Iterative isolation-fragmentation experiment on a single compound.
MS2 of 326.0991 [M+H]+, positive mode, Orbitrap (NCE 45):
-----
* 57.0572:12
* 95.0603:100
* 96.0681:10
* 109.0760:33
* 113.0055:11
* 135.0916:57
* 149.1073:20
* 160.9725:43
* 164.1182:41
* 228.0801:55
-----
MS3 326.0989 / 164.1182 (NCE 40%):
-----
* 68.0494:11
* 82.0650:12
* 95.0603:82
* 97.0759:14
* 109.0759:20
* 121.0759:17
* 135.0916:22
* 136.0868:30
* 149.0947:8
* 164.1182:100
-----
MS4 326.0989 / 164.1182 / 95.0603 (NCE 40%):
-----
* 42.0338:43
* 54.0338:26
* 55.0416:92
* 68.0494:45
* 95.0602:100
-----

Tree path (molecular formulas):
C14H20N3O2S2+, minus C5H6O2S2 gives C9H14N3+, minus C4H7N gives C5H7N2+
1. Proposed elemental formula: C14H19N3O2S2
2. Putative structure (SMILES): Cc1ccc(S(=O)(=O)N2CCCC(c3ccn(C)n3)C2)s1
